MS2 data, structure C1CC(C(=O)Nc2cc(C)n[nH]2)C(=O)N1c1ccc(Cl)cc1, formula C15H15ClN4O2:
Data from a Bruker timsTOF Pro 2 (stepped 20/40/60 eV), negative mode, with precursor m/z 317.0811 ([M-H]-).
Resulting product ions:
DOMINANT (30-100%) | 96.0565 [C4H6N3-]	122.0357 [C5H4N3O-]	317.0810 [C15H14ClN4O2-]
INTERMEDIATE (5-30%) | 166.0428 [C9H9ClN-]	194.0374 [C10H9ClNO-]
MINOR (0-5%) | 273.0911 [C14H14ClN4-]
Ion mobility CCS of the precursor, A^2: 176.1
